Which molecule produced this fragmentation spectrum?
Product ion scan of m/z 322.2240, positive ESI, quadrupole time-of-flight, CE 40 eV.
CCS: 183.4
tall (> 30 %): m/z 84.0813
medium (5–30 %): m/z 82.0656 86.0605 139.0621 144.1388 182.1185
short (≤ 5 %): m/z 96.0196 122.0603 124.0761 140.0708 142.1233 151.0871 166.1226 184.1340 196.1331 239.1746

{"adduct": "[M+H]+", "formula": "C16H27N5O2", "name": "3-(2-methylpropyl)-4-[1-(piperidin-4-yl)-1H-1,2,3-triazole-4-carbonyl]morpholine", "smiles": "CC(C)CC1COCCN1C(=O)c1cn(C2CCNCC2)nn1"}
